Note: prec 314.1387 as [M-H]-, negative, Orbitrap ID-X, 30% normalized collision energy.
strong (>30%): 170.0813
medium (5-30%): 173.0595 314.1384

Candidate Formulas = C19H22FNS (+0.9 ppm), C10H25N3O6S (-1.4 ppm), C11H18FN7O3 (+1.5 ppm), C16H23F2NOS (-2.7 ppm), C18H21NO4 (-3.4 ppm); 17 CHNOPSFCl formulas within 5 ppm
Formula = C18H21NO4
Precursor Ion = C18H20NO4-
Fragments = 173.0595 C11H9O2-; 170.0813 C8H12NO3-
Smiles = O=C(NCC(O)c1ccc(-c2ccco2)cc1)C1CCOCC1
Name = N-{2-[4-(furan-2-yl)phenyl]-2-hydroxyethyl}oxane-4-carboxamide
